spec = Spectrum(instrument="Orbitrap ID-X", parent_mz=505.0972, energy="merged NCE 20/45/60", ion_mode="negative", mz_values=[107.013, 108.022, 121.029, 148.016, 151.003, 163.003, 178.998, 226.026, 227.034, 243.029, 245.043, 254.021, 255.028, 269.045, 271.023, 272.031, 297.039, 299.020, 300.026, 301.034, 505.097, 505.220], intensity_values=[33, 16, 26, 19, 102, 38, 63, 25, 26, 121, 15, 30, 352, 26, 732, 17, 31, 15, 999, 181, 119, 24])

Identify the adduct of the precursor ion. [M-H]-. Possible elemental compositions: C16H26F3N4O5PS2 (+2.1 ppm), C15H17F3N10O5S (-2.3 ppm), C15H23F5O13 (-2.8 ppm), C14H23F4N8O2PS2 (-2.8 ppm), C23H22O13 (-3.1 ppm); 284 CHNOPSFCl formulas within 5 ppm. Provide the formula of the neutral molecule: C23H22O13. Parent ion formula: C23H21O13-. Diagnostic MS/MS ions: 151.003 = flavonoid A-ring RDA ion (1,3A-). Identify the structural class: Flavonoids / Flavonoid glycosides. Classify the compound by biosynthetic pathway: Shikimates and Phenylpropanoids / Flavonoids. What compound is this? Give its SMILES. CC(=O)OCC1OC(Oc2c(-c3ccc(O)c(O)c3)oc3cc(O)cc(O)c3c2=O)C(O)C(O)C1O. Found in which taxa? Morus alba, Consolida oliveriana and others.
